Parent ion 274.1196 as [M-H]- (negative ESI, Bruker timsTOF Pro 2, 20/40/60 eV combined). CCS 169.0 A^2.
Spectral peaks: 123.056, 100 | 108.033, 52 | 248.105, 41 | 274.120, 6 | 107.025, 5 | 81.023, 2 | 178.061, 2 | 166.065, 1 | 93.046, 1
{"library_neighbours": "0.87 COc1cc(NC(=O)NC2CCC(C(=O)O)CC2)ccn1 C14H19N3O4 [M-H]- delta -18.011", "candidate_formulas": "C14H17N3O3 (-0.4 ppm), C11H21ClF3NO (+1.8 ppm), C12H22NO4P (-6.4 ppm); 17 CHNOPSFCl formulas within 10 ppm", "formula": "C14H17N3O3", "precursor_ion": "C14H16N3O3-", "neutral_losses": "C2H2 (acetylene) to 248.105", "smiles": "C#CC1(O)CCN(C(=O)Nc2ccnc(OC)c2)CC1"}
